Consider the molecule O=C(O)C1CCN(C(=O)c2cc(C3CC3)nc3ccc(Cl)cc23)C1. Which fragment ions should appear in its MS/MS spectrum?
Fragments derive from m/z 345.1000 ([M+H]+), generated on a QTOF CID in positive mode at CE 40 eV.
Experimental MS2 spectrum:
345.100: 1000 C18H18ClN2O3+, 204.058: 962 C12H11ClN+, 203.050: 250,
232.054: 163 C13H11ClNO+, 317.105: 115 C17H18ClN2O2+, 245.085: 86 C14H14ClN2+,
169.089: 84 C12H11N+, 176.027: 66 C10H7ClN+, 202.042: 58 C12H9ClN+,
163.019: 44
CCS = 182.2
